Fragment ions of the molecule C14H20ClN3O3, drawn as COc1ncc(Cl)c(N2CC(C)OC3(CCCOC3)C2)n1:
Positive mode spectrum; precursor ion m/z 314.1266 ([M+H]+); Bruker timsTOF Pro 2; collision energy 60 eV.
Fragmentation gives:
80.050:16 103.006:48 128.002:18 128.986:18 143.001:100 145.017:11 157.017:15 158.023:42 160.028:44 170.012:31 172.028:14 173.048:29
